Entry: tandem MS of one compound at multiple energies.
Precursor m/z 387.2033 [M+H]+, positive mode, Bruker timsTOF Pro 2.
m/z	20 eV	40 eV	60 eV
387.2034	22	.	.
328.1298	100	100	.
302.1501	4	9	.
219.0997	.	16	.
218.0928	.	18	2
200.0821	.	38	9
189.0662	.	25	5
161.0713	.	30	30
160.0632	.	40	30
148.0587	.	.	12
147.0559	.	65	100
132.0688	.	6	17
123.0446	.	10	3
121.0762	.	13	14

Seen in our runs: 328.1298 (C17H18N3O4+) tops the low-energy scan, 147.0559 (C8H7N2O+) tops the high-energy scan.
Q: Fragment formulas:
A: 328.1298 C17H18N3O4+; 219.0997 C13H15O3+; 218.0928 C11H12N3O2+; 200.0821 C11H10N3O+; 189.0662 C10H9N2O2+; 161.0713 C9H9N2O+; 160.0632 C9H8N2O+; 147.0559 C8H7N2O+
Q: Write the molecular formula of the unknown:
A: C20H26N4O4
Q: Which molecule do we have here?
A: 5-{[2-(4-hydroxyphenoxy)acetamido]methyl}-N-(propan-2-yl)-4H,5H,6H,7H-pyrazolo[1,5-a]pyridine-3-carboxamide
Q: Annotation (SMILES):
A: CC(C)NC(=O)c1cnn2c1CC(CNC(=O)COc1ccc(O)cc1)CC2
